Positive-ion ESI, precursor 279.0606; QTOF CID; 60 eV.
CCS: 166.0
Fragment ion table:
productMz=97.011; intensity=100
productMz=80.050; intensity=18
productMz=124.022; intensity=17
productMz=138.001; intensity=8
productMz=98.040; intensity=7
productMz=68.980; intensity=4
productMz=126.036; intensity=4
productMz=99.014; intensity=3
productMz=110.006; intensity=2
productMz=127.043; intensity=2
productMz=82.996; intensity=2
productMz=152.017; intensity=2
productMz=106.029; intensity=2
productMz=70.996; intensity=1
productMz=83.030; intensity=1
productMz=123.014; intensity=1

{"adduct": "[M+H]+", "neutral_mass": "278.0525", "precursor_ion": "C13H12FN2O2S+", "fragments": "138.001 C6H4NOS+, 124.022 C6H6NS+, 98.040 C5H5FN+", "formula": "C13H11FN2O2S", "rdbe": "9", "groups": "amide; phenol; benzene ring; thiazole; aryl fluoride", "smiles": "O=C(Nc1ccc(O)cc1F)c1scnc1C1CC1"}
